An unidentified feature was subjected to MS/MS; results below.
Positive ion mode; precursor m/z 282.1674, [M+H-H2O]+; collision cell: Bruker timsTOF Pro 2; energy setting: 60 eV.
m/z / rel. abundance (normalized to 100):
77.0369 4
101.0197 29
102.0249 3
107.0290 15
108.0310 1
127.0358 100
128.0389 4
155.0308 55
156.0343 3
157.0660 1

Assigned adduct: [M+H-H2O]+. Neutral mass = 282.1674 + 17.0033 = 299.1707 Da.
17 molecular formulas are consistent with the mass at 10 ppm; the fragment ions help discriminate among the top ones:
C11H21N7O3 +0.3 ppm, 87%
C16H23F2NO2 +3.4 ppm, 94%
C16H26FNOS -4.1 ppm, 34%
C10H25N3O7 +4.8 ppm, 72%
C19H22FNO +7.2 ppm, 34%
No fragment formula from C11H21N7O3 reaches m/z 107.0290, yet C16H23F2NO2 explains it as C7H4F+.
C16H23F2NO2 is favoured by the fragmentation data (+3.4 ppm; RDBE 5).
Taking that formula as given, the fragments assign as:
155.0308 C8H5F2O+, loss of C8H17N
127.0358 C7H5F2+, loss of C9H17NO
107.0290 C7H4F+, loss of C9H18FNO
77.0369 C6H5+, loss of C10H17F2NO; phenyl
Taken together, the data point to CCC(CC)(CCO)CNC(=O)c1cc(C)c(F)cc1F (C16H23F2NO2).
